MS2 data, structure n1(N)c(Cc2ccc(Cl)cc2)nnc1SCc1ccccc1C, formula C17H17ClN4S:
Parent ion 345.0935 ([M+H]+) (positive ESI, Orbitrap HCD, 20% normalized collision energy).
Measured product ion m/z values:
major, 30-100%: 105.0696 [C8H9+]; 345.0929 [C17H18ClN4S+] | moderate, 5-30%: 241.0307 [C9H10ClN4S+]; 253.0307 [C10H10ClN4S+]
